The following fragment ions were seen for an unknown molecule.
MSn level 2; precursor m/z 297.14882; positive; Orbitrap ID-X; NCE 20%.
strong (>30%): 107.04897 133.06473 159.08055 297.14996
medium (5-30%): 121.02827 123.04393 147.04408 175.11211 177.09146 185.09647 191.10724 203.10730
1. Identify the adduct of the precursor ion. [M+H]+
2. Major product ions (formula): 159.08055 C11H11O+; 133.06473 C9H9O+; 107.04897 C7H7O+
3. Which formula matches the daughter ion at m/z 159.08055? C11H11O+
4. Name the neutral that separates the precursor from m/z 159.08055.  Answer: C8H10O2
5. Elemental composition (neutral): C19H20O3
6. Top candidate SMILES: c1(CCCCC(=O)C=Cc2ccc(O)cc2)ccc(O)cc1
